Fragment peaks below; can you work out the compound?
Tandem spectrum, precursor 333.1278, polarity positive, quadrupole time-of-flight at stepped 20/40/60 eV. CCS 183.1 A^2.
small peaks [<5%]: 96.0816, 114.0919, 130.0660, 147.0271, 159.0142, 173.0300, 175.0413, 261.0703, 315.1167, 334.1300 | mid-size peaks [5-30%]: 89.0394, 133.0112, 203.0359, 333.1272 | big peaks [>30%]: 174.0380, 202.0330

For [M+H]+ the neutral molecule weighs 333.1278 - 1.0073 = 332.1205.
Exam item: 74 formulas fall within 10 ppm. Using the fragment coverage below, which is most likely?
C8H22FN6O3PS +2.9 ppm, 83%
C11H19F3N2O6 +3.0 ppm, 87%
C17H20N2O3S +3.2 ppm, 91%
Formula C17H20N2O3S matches the most product ion signal (+3.2 ppm, 9 rings plus double bonds).
Can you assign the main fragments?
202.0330 C11H8NOS+, loss of C6H13NO2
174.0380 C10H8NS+, loss of C7H13NO3
114.0919 C6H12NO+, loss of C11H9NO2S
89.0394 C7H5+, loss of C10H16N2O3S
Bond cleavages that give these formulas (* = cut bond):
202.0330 *C(=O)c1ccc(-c2csc(C)n2)cc1
174.0380 *c1ccc(-c2csc(C)n2)cc1
Our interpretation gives 5-(hydroxymethyl)-5-methyl-1-[4-(2-methyl-1,3-thiazol-4-yl)benzoyl]pyrrolidin-3-ol (C17H20N2O3S): Cc1nc(-c2ccc(C(=O)N3CC(O)CC3(C)CO)cc2)cs1
